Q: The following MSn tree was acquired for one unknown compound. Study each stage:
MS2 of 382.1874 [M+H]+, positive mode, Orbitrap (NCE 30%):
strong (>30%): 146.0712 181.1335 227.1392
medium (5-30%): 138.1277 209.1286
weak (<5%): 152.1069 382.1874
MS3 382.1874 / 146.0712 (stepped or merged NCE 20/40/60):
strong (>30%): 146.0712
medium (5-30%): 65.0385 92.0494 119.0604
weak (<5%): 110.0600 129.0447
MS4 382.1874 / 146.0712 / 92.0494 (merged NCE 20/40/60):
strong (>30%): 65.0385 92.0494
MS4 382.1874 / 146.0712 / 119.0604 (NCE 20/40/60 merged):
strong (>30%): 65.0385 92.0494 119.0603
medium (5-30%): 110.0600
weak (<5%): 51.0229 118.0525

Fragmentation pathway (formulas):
C20H24N5O3+, minus C12H16N2O3 gives C8H8N3+, minus C2H2N2 gives C6H6N+
C20H24N5O3+, minus C12H16N2O3 gives C8H8N3+, minus CHN gives C7H7N2+
1. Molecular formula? C20H23N5O3
2. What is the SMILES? c1cc2nccnc2cc1NC(=O)CN1C(=O)NC2(CC(C)CC(C)C2)C1=O
